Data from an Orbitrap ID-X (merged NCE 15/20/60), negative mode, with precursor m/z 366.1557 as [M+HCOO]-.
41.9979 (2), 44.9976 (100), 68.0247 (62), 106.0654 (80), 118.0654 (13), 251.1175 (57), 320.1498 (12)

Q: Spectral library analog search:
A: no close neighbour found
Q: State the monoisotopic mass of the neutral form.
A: 321.1590
Q: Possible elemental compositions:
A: C10H23N7O3S (-2.5 ppm), C12H23F4NO4 (+3.7 ppm), C18H24FNOS (+3.8 ppm), C18H19N5O (-4.6 ppm); 13 CHNOPSFCl formulas within 5 ppm
Q: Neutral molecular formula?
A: C18H19N5O
Q: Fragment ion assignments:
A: 320.1498 C18H18N5O-, 251.1175 C16H15N2O-, 118.0654 C8H8N-, 106.0654 C7H8N-, 68.0247 C2H2N3-
Q: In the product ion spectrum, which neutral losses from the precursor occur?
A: CH2O2 (formic acid from the adduct) to 320.1498
Q: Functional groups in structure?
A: urea; benzene ring
Q: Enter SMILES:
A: Cc1cccc(NC(=O)NC(Cn2nccn2)c2ccccc2)c1
